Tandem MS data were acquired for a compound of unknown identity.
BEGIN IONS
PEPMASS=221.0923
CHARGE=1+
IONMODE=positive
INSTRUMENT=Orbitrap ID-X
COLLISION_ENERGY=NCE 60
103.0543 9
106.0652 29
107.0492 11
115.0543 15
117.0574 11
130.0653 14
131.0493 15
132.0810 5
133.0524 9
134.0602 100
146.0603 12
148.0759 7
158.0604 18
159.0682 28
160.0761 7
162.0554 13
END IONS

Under [M+H]+, neutral M equals 221.0923 - 1.0073 = 220.0850 Da.
Exam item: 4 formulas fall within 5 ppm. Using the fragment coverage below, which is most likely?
C11H12N2O3 +1.1 ppm, 100%
C9H14F2N2S +2.0 ppm, 9%
C8H13FN2O4 -4.1 ppm, 0%
C6H13ClN6O +4.9 ppm, 4%
Annotation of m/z 134.0602 as C8H8NO+ requires C11H12N2O3; C9H14F2N2S cannot supply it.
Record: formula C11H12N2O3; mass accuracy +1.1 ppm; RDBE 7; chosen by fragment support.
Peak-by-peak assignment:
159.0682 C10H9NO+, loss of CH4NO2
158.0604 C10H8NO+, loss of CH5NO2
134.0602 C8H8NO+, loss of C3H5NO2
131.0493 C9H7O+, loss of C2H6N2O2
130.0653 C9H8N+, loss of C2H5NO3; indolylmethyl (quinolinium)
115.0543 C9H7+, loss of C2H6N2O3
106.0652 C7H8N+, loss of C4H5NO3
Which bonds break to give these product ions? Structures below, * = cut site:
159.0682 *C(*)Cc1c[nH]c2ccc(O)cc12
158.0604 *C(*)Cc1c[nH]c2ccc(O)cc12
134.0602 *c1c[nH]c2ccc(O)cc12
130.0653 *Cc1c[nH]c2ccc(*)cc12
Everything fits 5-hydroxy-L-tryptophan, C11H12N2O3, SMILES NC(Cc1c[nH]c2ccc(O)cc12)C(=O)O.
Which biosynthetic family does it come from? Amino acids and Peptides; Small peptides
